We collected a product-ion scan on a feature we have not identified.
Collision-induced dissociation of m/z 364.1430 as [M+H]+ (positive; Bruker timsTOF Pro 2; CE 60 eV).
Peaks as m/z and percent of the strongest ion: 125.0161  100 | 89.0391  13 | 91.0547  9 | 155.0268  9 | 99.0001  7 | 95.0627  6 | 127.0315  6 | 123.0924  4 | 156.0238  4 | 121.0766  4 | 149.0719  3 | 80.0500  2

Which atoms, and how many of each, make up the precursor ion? C18H23ClN3O3+. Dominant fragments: 125.0161 C7H6Cl+; 91.0547 C7H7+; 89.0391 C7H5+. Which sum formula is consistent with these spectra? C18H22ClN3O3. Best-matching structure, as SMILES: COc1cccc(Cl)c1CNC(=O)c1c2c(nn1C)C(C)OC(C)C2.
